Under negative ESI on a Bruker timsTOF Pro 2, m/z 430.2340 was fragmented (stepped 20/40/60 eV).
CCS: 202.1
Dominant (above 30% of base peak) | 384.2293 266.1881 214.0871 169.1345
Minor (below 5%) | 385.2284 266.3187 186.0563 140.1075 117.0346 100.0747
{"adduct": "[M+HCOO]-", "candidate_formulas": "C22H31N3O3 (-1.9 ppm), C19H32FN3O4 (-4.9 ppm), C21H36ClNO3 (-6.7 ppm), C17H37ClFN3OS (+7.3 ppm); 42 CHNOPSFCl formulas within 10 ppm", "formula": "C22H31N3O3", "neutral_losses": "CH2O2 (formic acid from the adduct) to 384.2293", "groups": "amide; benzene ring; piperidine; pyrrolidine", "name": "1-[1-(2-phenylacetyl)pyrrolidine-2-carbonyl]-N-propylpiperidine-3-carboxamide", "smiles": "CCCNC(=O)C1CCCN(C(=O)C2CCCN2C(=O)Cc2ccccc2)C1"}
